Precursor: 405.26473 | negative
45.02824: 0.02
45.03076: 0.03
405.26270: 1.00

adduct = [M-H]-
formula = C24H38O5
instrument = Orbitrap ID-X
collision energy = 20% (normalized)
